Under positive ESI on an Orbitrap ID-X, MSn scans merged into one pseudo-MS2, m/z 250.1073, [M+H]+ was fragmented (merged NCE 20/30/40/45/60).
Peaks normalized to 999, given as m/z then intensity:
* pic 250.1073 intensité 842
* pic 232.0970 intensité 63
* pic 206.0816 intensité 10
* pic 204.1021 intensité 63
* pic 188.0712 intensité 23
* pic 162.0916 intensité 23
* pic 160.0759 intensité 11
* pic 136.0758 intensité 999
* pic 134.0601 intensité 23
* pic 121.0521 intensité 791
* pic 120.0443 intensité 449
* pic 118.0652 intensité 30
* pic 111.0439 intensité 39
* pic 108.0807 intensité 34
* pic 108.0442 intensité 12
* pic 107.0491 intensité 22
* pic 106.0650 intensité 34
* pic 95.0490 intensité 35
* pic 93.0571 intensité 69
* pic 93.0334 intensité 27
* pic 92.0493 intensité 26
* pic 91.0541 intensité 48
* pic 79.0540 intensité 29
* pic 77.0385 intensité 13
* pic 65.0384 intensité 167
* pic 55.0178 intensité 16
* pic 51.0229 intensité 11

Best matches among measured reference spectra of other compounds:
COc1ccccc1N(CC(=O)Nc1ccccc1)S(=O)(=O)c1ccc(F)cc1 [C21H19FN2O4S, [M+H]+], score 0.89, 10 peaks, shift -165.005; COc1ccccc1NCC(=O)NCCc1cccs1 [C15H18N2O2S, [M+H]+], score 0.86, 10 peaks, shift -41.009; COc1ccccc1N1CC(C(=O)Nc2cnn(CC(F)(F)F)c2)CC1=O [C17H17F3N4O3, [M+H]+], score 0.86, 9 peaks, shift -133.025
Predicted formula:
C13H15NO4
Write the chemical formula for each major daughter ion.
232.0970 C13H14NO3+, 204.1021 C12H14NO2+, 136.0758 C8H10NO+, 121.0521 C7H7NO+, 120.0443 C7H6NO+, 93.0571 C6H7N+, 91.0541 C7H7+, 65.0384 C5H5+
2D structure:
COc1ccccc1N1CC(C(=O)O)CCC1=O
